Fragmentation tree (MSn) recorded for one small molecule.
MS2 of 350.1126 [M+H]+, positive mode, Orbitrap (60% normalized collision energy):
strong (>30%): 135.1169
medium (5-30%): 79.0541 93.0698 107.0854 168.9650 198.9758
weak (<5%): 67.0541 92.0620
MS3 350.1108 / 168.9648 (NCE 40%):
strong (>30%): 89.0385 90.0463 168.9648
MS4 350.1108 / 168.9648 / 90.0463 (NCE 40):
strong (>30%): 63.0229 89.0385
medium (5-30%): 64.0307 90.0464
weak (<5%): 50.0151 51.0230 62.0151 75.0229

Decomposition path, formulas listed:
C18H25BrNO+, minus C11H19NO gives C7H6Br+, minus Br gives C7H6+
1. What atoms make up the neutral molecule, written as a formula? C18H24BrNO
2. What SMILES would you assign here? COc1ccc(Br)cc1CNC12CC3CC(CC(C3)C1)C2
3. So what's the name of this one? ABMA
